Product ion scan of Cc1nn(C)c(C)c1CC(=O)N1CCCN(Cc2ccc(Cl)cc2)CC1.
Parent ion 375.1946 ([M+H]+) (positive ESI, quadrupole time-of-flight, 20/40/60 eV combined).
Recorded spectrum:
above 30% of base peak | 375.1953 [C20H28ClN4O+] 123.0920 [C7H11N2+] 125.0156 [C7H6Cl+]
5-30% | 151.0869 [C8H11N2O+] 225.1159 [C12H18ClN2+] 208.1446 [C11H18N3O+] 89.0387 [C7H5+]
below 5% | 99.0920 [C5H11N2+] 98.9997 249.1713 [C13H21N4O+]
Collision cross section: 183.2
